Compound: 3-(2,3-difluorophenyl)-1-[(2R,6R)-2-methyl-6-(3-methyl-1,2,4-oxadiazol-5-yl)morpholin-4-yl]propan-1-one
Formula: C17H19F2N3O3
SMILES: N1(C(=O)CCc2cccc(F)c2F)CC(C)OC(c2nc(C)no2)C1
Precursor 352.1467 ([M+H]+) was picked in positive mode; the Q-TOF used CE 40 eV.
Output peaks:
(184.109 23)
(141.051 100)
(127.036 6)
(126.067 2)
(121.046 7)
(101.039 6)
(100.076 27)
(72.082 3)
CCS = 167.3
